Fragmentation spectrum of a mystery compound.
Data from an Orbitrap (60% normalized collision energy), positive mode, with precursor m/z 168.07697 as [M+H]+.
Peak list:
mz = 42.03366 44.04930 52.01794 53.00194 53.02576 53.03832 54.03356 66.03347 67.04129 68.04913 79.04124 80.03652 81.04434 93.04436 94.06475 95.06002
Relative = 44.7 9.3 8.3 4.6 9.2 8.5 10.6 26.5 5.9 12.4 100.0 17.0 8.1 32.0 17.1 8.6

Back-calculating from [M+H]+, 168.07697 - 1.0073 yields a neutral mass of 167.0697 Da.
Unique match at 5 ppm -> C7H9N3O2 (+1.3 ppm, RDBE = 5)
Product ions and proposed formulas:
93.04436 C5H5N2+, loss of C2H5NO2
81.04434 C4H5N2+, loss of C3H5NO2
80.03652 C4H4N2+, loss of C3H6NO2
44.04930 C2H6N+, loss of C5H4N2O2
42.03366 C2H4N+, loss of C5H6N2O2
Formula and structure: C7H9N3O2; CN(C)c1ccc(C(=O)O)nn1
